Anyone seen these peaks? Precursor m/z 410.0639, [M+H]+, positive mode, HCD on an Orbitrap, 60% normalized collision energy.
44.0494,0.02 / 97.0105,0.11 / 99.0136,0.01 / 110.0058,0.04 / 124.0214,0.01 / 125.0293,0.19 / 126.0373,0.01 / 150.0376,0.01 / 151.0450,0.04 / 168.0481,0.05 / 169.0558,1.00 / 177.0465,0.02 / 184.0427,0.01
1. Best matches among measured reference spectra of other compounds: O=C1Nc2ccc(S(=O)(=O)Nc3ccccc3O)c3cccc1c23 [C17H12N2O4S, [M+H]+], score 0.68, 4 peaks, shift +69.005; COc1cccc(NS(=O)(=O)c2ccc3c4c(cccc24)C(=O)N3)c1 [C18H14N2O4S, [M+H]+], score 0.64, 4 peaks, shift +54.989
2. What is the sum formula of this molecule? C17H16FN3O4S2
3. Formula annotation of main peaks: 169.0558 C8H11NOS+; 168.0481 C8H10NOS+; 151.0450 C8H9NS+; 125.0293 C6H7NS+; 110.0058 C5H4NS+
4. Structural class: Organoheterocyclic compounds > Isoquinolines and derivatives > Isoquinolones and derivatives
5. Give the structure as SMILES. O=c1[nH]ccc2cc(F)c(NS(=O)(=O)c3ccc(N4CCC(O)C4)s3)cc12
